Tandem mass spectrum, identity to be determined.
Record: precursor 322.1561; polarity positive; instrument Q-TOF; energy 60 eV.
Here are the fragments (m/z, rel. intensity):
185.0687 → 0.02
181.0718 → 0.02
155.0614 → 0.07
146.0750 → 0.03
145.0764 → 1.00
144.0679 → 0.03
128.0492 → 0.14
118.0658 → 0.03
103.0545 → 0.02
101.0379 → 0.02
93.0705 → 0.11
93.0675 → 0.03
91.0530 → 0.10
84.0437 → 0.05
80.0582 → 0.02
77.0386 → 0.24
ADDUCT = [M+H]+
FORMULA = C19H19N3O2
GROUPS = amide, benzene ring, pyridine
SMILES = O=C(CNC(=O)C1CC2C=CC1C2)Nc1cccc2cccnc12
